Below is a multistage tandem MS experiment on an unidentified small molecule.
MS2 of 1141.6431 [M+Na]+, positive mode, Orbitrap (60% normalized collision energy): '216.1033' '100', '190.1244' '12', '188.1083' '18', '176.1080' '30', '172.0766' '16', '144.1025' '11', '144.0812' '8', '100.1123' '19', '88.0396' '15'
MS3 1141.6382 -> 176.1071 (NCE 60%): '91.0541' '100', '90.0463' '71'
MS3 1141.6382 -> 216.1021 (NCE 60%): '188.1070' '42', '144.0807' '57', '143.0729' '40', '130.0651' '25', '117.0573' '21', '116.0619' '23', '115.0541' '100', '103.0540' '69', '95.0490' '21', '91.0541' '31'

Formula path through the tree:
C60H90N6NaO14+ -(C49H76N5NaO13)-> C11H14NO+
1. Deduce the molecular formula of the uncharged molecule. C60H90N6O14
2. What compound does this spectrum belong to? Emodepside
3. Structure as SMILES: CC(C)CC1C(=O)OC(Cc2ccc(N3CCOCC3)cc2)C(=O)N(C)C(CC(C)C)C(=O)OC(C)C(=O)N(C)C(CC(C)C)C(=O)OC(Cc2ccc(N3CCOCC3)cc2)C(=O)N(C)C(CC(C)C)C(=O)OC(C)C(=O)N1C
